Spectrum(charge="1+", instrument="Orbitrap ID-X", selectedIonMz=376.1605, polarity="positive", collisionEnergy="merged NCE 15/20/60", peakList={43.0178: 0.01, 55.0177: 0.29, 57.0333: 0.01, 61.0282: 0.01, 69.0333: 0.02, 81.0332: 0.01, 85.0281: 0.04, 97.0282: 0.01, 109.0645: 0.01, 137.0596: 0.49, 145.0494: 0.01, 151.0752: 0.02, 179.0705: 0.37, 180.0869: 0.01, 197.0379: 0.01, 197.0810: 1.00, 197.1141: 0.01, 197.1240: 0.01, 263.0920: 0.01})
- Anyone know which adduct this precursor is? [M+NH4]+
- Chemical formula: C16H22O9
- Can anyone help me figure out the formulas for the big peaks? 197.0810 C10H13O4+, 179.0705 C10H11O3+, 137.0596 C8H9O2+
- Structure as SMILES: COc1ccc(CCC(=O)O)c(OC2OC(CO)C(O)C(O)C2O)c1
